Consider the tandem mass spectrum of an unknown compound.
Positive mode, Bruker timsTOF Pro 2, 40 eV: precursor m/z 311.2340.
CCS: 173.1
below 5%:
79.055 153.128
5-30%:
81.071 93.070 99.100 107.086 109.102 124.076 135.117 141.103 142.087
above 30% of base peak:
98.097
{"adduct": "[M+H]+", "neutral_mass": "310.2256", "precursor_ion": "C17H31N2O3+", "fragments": "142.087 C7H12NO2+, 141.103 C7H13N2O+, 135.117 C10H15+, 124.076 C7H10NO+, 107.086 C8H11+, 98.097 C6H12N+, 93.070 C7H9+, 81.071 C6H9+", "formula": "C17H30N2O3", "rdbe": "4", "groups": "alcohol, urea, piperidine", "smiles": "CC1(O)CCCN(C(=O)NC2CCOC3(CCCCC3)C2)C1"}
